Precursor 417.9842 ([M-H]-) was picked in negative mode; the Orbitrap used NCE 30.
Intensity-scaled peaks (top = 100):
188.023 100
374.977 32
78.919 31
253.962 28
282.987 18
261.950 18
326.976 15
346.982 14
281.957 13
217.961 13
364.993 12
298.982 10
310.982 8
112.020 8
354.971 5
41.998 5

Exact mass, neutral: 418.9917
Formula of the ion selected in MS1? C17H10BrFN3O4-
Which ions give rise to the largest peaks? 374.977 C16H9BrFN2O3-; 282.987 C14H8BrN2-; 253.962 C10H6BrFNO-; 188.023 C9H4N2O3-; 78.919 Br-
Which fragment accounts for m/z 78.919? Br-
Losses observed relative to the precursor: CHNO (isocyanic acid) to 374.977
Peaks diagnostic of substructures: 78.919 = bromide
Empirical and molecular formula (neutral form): C17H11BrFN3O4
Note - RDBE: 13
Chemical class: Halobenzenes
Detected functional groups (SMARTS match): imide, benzene ring, aryl fluoride, aryl bromide
Name: Ranirestat
Structure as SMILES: O=C1CC2(C(=O)N1)C(=O)N(Cc1ccc(Br)cc1F)C(=O)c1cccn12
